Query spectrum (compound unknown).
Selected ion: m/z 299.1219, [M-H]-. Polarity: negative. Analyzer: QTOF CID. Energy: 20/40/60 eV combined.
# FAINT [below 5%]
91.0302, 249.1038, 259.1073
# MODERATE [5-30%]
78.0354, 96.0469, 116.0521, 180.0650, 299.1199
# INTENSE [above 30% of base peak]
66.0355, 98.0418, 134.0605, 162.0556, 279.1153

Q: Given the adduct [M-H]-, what is the neutral mass? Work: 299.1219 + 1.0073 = 300.1292 Da.
Taking C14H18F2N2O3 from the 37 candidates at 10 ppm (+2.1 ppm error, RDBE 6).
Observed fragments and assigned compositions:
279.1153 C14H16FN2O3-, loss of hydrogen fluoride (FH)
162.0556 C9H8NO2-, loss of C5H9F2NO
134.0605 C8H8NO-, loss of C6H9F2NO2
116.0521 C5H7FNO-, loss of C9H10FNO2
78.0354 C5H4N-, loss of C9H13F2NO3
Substructure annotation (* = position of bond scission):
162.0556 *C(=O)NCc1cccc(OC)c1
134.0605 *NCc1cccc(OC)c1
Correct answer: FC1(F)CC(CO)N(C(=O)NCc2cccc(OC)c2)C1 with formula C14H18F2N2O3
